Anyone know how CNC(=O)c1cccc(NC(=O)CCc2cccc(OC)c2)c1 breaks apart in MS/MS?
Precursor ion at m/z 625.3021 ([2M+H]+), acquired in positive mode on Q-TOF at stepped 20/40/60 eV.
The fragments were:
above 30% of base peak	151.0874 [C8H11N2O+] 313.1557 [C18H21N2O3+]
5-30%	282.1134 [C17H16NO3+]
below 5%	94.0655 [C6H8N+] 121.0654 [C8H9O+] 135.0808 [C9H11O+] 163.0759 [C10H11O2+]
CCS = 232.1
